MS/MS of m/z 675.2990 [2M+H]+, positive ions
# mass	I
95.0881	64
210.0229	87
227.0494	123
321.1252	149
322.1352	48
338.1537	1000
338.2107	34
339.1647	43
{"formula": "C16H23N3O3S", "precursor_ion": "C32H47N6O6S2+", "rdbe": "7", "groups": "lactam; primary amine; sulfonamide; benzene ring", "smiles": "c1c(S(=O)(=O)NC2CCCCC2CN)ccc2c1C(=O)NCC2", "name": "N-[2-(aminomethyl)cyclohexyl]-1-oxo-1,2,3,4-tetrahydroisoquinoline-7-sulfonamide", "instrument": "Bruker timsTOF Pro 2", "collision_energy": "stepped 20/40/60 eV", "ccs": "242.6"}
